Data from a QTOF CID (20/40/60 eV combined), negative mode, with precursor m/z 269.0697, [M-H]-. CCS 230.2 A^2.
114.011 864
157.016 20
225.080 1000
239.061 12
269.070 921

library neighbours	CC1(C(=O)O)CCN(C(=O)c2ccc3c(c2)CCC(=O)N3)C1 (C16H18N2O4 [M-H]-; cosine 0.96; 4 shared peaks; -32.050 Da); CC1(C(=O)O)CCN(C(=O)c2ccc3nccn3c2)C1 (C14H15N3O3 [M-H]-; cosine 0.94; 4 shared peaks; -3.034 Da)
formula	C12H15ClN2O3
fragments	225.080 C11H14ClN2O-; 114.011 C5H5ClN-
groups	carboxylic acid, amide, pyrrolidine, aryl chloride
smiles	Cn1cc(Cl)cc1C(=O)N1CCC(C)(C(=O)O)C1
